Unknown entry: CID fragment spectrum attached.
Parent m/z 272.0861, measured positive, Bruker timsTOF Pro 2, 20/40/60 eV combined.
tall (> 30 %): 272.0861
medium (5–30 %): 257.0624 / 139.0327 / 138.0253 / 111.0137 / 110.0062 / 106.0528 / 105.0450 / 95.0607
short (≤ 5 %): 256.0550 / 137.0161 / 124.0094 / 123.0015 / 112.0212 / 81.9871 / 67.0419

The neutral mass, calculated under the [M+H]+ assumption, is 272.0861 - 1.0073 = 271.0788 Da.
Got 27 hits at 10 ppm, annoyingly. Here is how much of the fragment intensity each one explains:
C11H14FN3O2S -0.9 ppm, 77%
C14H13N3OS +3.3 ppm, 94%
C9H13F4N3S +8.1 ppm, 67%
C7H10FN9S +9.0 ppm, 77%
C11H17N3OS2 -9.2 ppm, 74%
Going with C14H13N3OS here - most fragments fit it, +3.3 ppm off, RDBE 10.
Sub-formulas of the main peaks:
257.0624 C13H11N3OS+, loss of a methyl radical (CH3)
256.0550 C13H10N3OS+, loss of CH4
The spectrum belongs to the C14H13N3OS compound COc1ccccc1-c1nc(-c2cnn(C)c2)cs1.
